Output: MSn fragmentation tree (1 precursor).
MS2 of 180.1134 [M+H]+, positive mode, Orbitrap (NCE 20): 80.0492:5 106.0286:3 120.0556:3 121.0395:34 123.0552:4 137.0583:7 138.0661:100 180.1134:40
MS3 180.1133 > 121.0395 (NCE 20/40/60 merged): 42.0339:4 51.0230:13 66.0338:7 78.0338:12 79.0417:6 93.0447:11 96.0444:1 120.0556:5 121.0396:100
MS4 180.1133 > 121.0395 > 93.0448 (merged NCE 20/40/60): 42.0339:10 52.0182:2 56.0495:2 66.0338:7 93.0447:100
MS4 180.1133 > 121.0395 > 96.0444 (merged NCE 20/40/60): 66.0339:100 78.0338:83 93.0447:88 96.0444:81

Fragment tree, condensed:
C9H14N3O+ -(C3H9N)-> C6H5N2O+ -(CO)-> C5H5N2+
Formula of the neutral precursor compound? C9H13N3O. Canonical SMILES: CC(C)NNC(=O)c1ccncc1. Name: iproniazid.
